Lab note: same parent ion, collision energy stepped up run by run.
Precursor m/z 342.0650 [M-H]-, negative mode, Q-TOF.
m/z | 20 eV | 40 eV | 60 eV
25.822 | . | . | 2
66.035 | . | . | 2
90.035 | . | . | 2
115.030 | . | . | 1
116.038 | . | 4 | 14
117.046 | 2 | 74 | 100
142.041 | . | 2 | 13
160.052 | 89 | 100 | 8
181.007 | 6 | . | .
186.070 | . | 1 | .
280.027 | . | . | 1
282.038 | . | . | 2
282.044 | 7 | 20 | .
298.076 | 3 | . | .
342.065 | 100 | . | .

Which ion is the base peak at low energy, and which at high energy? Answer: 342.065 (C17H13ClN3O3-) and 117.046 (C7H5N2-), respectively.
Formula: C17H14ClN3O3
Smiles: O=C(O)CC(NC(=O)c1ccc2[nH]ncc2c1)c1cccc(Cl)c1
